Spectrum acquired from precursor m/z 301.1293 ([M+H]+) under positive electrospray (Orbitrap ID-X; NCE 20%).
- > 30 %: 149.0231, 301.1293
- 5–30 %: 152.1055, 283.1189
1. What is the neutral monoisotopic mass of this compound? 300.1222
2. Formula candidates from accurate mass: C15H16N4O3 (-0.7 ppm), C14H24Cl2F2 (-1.0 ppm), C12H20ClF3N2O (+1.3 ppm), C12H25FO3S2 (-3.0 ppm); 19 CHNOPSFCl formulas within 5 ppm
3. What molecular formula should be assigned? C15H16N4O3
4. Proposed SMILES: n1ccc(CNC(=O)c2ccc3c(c2)OCO3)nc1N(C)C
